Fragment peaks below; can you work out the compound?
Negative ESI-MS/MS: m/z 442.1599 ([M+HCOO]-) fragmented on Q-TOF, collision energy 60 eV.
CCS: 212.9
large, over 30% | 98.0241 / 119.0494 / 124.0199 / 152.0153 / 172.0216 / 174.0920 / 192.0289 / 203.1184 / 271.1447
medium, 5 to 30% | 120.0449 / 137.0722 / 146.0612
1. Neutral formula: C19H22F3N3O3
2. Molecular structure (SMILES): c1ccccc1C(=O)NC1CCN(C(=O)C2CC(=O)N(CC(F)(F)F)C2)CC1
